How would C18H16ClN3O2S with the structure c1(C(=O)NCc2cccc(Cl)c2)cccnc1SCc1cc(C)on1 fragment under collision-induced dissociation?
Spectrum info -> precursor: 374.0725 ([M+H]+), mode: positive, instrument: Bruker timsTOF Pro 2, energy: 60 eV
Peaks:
89.039 / 17 C7H5+
96.045 / 14 C5H6NO+
110.006 / 47 C5H4NS+
125.016 / 100 C7H6Cl+
138.001 / 45 C6H4NOS+
153.012 / 17 C6H5N2OS+
161.018 / 23 C8H5N2S+
